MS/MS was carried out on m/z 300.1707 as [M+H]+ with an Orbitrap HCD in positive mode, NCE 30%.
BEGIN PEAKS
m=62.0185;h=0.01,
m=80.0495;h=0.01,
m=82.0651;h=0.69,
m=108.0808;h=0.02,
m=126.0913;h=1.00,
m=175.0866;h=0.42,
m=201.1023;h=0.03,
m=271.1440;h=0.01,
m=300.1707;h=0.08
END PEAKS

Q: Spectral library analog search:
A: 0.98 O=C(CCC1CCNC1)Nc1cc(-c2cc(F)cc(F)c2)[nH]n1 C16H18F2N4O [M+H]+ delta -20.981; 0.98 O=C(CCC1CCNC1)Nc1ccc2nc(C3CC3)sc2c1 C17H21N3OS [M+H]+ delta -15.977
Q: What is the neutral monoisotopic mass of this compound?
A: 299.1634
Q: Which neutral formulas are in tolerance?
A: C17H21N3O2 (+0.2 ppm), C9H23ClFN7O (-0.8 ppm), C10H21N9S (-2.1 ppm), C9H25N5O4S (+2.3 ppm); 11 CHNOPSFCl formulas within 5 ppm
Q: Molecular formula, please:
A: C17H21N3O2
Q: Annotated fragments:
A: 175.0866 C10H11N2O+; 126.0913 C7H12NO+; 82.0651 C5H8N+
Q: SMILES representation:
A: Cc1ncc(-c2ccc(NC(=O)CCC3CCNC3)cc2)o1
